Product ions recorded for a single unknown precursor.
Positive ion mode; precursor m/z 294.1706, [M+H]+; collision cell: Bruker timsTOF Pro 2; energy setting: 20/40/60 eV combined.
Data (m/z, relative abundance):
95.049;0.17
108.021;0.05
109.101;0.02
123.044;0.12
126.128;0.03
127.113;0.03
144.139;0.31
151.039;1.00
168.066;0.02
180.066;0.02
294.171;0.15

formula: C16H23NO4
smiles: COc1ccc(O)c(C(=O)NCCC2CCOC(C)C2)c1
